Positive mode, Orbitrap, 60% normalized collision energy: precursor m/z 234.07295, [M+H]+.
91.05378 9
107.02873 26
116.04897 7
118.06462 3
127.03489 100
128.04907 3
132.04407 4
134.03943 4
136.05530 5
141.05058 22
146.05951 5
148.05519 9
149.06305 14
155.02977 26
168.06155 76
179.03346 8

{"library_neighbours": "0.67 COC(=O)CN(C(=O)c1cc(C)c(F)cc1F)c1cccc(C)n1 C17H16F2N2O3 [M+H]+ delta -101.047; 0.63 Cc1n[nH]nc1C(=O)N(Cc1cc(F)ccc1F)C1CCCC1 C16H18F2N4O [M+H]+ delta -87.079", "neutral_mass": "233.0664", "formula": "C10H10F3NO2", "fragments": "168.06155 C9H8F2N+, 155.02977 C8H5F2O+, 141.05058 C8H7F2+, 127.03489 C7H5F2+, 107.02873 C7H4F+", "smiles": "CNC(C(=O)O)c1ccccc1C(F)(F)F"}
